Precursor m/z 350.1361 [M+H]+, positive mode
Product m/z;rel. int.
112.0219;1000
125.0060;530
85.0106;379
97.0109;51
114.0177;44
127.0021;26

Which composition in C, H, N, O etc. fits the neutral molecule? C17H23N3OS2
Fragment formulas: 112.0219 C5H6NS+; 97.0109 C5H5S+; 85.0106 C4H5S+
Which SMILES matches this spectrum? Cc1ccsc1C(=O)N1CCC(CN(C)Cc2scnc2C)C1
What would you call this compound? methyl[(4-methyl-1,3-thiazol-5-yl)methyl]{[1-(3-methylthiophene-2-carbonyl)pyrrolidin-3-yl]methyl}amine
MS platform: Bruker timsTOF Pro 2
Collision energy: 60 eV
CCS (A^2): 177.8
